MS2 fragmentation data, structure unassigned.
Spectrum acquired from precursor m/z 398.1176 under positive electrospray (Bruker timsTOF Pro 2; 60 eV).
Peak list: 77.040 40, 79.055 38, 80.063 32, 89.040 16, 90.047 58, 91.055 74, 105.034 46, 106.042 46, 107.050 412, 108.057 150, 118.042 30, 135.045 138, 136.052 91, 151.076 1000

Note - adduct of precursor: [M+H]+
Suggest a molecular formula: C20H19N3O4S
In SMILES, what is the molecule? COc1ccc(CNc2nc(-c3ccc4c(c3)NC(=O)CO4)cs2)cc1OC
